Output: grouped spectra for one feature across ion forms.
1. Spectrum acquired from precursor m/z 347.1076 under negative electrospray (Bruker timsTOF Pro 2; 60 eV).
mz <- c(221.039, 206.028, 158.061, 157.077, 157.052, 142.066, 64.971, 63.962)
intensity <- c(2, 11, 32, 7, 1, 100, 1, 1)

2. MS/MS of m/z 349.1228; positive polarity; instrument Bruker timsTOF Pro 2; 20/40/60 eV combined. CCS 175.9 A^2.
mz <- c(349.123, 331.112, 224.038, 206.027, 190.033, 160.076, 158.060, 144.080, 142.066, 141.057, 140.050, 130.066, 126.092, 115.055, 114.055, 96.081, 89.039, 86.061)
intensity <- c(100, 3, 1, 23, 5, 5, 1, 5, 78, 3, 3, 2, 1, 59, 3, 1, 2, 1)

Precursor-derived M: 348.1149 from 347.1076 as [M-H]-; 348.1155 from 349.1228 as [M+H]+.
{"formula": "C17H20N2O4S", "fragments": "from the [M-H]- precursor, 206.028 C10H8NO2S-, 142.066 C10H8N-", "smiles": "CCC1C(C(=O)O)CCN1S(=O)(=O)c1cccc2ccc(C)nc12"}
